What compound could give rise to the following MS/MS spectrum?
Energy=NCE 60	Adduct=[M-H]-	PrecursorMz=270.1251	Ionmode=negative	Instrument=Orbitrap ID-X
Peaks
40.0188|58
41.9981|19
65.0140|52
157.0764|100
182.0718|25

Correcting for [M-H]-, the parent compound comes out at 270.1251 + 1.0073 = 271.1324 Da.
Only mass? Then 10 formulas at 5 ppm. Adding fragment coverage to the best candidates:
C15H17N3O2 +1.1 ppm, 100%
C8H17N9S -1.4 ppm, 43%
C12H18FN3O3 -3.1 ppm, 51%
C7H21N5O4S +3.5 ppm, 80%
Record: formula C15H17N3O2; mass accuracy +1.1 ppm; RDBE 9; chosen by fragment support.
Main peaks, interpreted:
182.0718 C11H8N3-, loss of C4H8O2
157.0764 C10H9N2-, loss of C5H7NO2
65.0140 C3HN2-, loss of C12H15NO2
41.9981 CNO-, loss of C14H16N2O; cyanate
40.0188 C2H2N-, loss of C13H14N2O2
Annotation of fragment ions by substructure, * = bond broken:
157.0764 *c1cc(-c2ccc(C)cc2)n[nH]1
65.0140 *c1cc(*)[nH]n1
Correct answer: C1CC1(CO)NC(=O)c1cc(-c2ccc(C)cc2)n[nH]1 with formula C15H17N3O2
